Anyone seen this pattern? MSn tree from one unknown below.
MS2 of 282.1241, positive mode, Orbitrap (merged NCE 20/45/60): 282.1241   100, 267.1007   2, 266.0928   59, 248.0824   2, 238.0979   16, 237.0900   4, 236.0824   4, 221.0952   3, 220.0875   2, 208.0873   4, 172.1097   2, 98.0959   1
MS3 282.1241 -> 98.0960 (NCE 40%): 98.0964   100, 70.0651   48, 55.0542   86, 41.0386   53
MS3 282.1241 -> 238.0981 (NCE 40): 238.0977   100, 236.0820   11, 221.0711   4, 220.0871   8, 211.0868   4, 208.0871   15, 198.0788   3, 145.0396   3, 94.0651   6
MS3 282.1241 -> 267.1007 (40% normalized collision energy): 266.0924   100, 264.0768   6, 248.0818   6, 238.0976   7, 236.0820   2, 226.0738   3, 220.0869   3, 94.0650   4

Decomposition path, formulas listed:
C16H16N3O2+ -(C2H4O)-> C14H12N3O+
C16H16N3O2+ -(CH3)-> C15H13N3O2+
{"adduct": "[M+H]+", "formula": "C16H15N3O2", "smiles": "COc1cc2ncnc(Nc3ccccc3)c2cc1OC"}
